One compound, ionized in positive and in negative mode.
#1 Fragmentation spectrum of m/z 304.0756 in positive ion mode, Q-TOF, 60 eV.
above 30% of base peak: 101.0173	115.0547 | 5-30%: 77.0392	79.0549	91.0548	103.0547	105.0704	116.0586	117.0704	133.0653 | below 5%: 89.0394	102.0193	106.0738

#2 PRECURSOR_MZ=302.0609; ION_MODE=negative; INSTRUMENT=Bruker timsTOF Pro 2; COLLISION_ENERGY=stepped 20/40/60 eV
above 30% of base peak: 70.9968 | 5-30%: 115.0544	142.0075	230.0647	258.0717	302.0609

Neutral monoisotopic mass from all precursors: 303.0683 from 304.0756 as [M+H]+; 303.0682 from 302.0609 as [M-H]-.
Question: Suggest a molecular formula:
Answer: C14H13N3O3S
Question: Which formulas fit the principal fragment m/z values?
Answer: from the [M+H]+ precursor, 133.0653 C9H9O+, 115.0547 C9H7+, 105.0704 C8H9+, 101.0173 C3H5N2S+, 91.0548 C7H7+
Question: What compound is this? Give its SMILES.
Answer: Cc1nnsc1C(=O)NC1CC(C(=O)O)c2ccccc21
Question: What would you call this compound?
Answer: 3-(4-methyl-1,2,3-thiadiazole-5-amido)-2,3-dihydro-1H-indene-1-carboxylic acid
